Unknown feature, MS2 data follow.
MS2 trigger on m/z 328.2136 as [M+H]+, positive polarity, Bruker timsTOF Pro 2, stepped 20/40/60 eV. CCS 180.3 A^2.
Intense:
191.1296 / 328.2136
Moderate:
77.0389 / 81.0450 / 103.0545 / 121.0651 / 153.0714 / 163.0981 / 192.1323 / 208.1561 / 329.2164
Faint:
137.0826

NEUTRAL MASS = 327.2059
FORMULA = C18H25N5O
RDBE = 9
SMILES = CNc1cc(N2CCCC2CNC(C)c2cccc(O)c2)ncn1
